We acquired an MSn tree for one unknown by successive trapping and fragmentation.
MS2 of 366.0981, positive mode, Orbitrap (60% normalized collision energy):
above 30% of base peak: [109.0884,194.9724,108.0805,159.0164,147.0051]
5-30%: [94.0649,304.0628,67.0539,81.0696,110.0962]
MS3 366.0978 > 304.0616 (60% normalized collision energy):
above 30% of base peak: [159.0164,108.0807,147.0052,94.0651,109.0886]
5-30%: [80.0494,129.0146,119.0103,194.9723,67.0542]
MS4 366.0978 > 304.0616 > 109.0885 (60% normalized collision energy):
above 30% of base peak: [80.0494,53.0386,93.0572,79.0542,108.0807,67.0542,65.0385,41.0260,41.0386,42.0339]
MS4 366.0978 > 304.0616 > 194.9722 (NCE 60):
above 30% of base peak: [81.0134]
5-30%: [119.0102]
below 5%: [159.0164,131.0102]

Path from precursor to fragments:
C15H19F3NO4S+ -(C2H6O2)-> C13H13F3NO2S+ -(C6H2F3O2S)-> C7H11N+
C15H19F3NO4S+ -(C2H6O2)-> C13H13F3NO2S+ -(C7H11N)-> C6H2F3O2S+
Adduct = [M+H]+
Formula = C15H18F3NO4S
Smiles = C1CC(C(C)CC(=O)O)CN(S(=O)(=O)c2ccc(F)c(F)c2F)C1
